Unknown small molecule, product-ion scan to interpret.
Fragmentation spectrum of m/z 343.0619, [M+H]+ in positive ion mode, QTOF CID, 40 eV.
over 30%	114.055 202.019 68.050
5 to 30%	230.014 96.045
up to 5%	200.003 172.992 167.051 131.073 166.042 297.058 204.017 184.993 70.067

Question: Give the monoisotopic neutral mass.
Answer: 342.0538
Question: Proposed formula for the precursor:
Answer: C15H17Cl2N2O3+
Question: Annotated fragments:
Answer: 230.014 C10H10Cl2NO+, 202.019 C9H10Cl2N+, 200.003 C9H8Cl2N+, 172.992 C8H7Cl2+, 114.055 C5H8NO2+, 96.045 C5H6NO+, 68.050 C4H6N+
Question: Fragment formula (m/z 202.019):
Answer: C9H10Cl2N+
Question: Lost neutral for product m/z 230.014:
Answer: C5H7NO2
Question: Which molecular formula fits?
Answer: C15H16Cl2N2O3
Question: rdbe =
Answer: 8
Question: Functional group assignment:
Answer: carboxylic acid, amide, secondary amine, benzene ring, pyrrolidine, aryl chloride
Question: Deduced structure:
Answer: O=C(O)C1CCC(C(=O)N2CCc3ccc(Cl)c(Cl)c3C2)N1
